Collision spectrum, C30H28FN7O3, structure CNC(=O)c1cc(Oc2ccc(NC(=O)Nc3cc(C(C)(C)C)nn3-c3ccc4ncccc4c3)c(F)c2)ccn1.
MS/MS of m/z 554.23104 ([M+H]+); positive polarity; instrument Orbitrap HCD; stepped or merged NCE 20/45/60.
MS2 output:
**Big peaks, over 30%** 211.09790 [C12H11N4+],237.07720 [C13H9N4O+],247.05145,267.16035 [C16H19N4+],270.06758 [C14H9FN3O2+],288.07800 [C14H11FN3O3+],293.13994 [C17H17N4O+]
**Mid-size peaks, 5 to 30%** 57.06982 [C4H9+],170.07135,184.08707,262.09866 [C13H13FN3O2+],554.23254 [C30H29FN7O3+]
**Small peaks, up to 5%** 144.06816,157.07579,167.06033,194.07082 [C12H8N3+],221.07240,226.13419,244.08837 [C13H11FN3O+],288.11496
